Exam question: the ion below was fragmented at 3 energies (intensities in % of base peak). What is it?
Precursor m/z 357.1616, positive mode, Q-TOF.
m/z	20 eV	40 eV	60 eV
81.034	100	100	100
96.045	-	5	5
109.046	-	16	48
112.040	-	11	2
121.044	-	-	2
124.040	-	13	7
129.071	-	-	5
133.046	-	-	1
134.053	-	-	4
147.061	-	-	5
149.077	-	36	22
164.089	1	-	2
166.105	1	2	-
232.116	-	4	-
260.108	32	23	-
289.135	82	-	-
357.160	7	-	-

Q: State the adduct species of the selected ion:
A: [M+H]+
Q: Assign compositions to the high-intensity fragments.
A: 289.135 C16H18FN2O2+, 260.108 C15H15FNO2+, 149.077 C10H10F+, 112.040 C5H6NO2+, 109.046 C7H6F+, 81.034 C5H5O+
Q: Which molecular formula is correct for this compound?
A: C20H21FN2O3
Q: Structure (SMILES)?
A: O=C1CC(C(=O)N2CCC(c3ccc(F)cc3)C2)CN1Cc1ccco1
